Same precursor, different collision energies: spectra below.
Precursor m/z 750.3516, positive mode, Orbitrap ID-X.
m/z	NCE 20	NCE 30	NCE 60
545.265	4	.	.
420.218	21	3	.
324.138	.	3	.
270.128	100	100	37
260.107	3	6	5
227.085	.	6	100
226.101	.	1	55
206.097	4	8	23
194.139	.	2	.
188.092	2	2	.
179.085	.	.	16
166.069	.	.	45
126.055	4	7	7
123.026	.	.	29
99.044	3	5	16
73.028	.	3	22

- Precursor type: [M+H]+
- Identify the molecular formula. C39H51N5O8S
- Assigned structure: C(CCCC1SCC2NC(=O)NC21)C(=O)NCCOCCOCCOCCOCCC(=O)NCCC(=O)N1Cc2ccccc2C#Cc2ccccc21
- Assigned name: DBCO-PEG4-Biotin
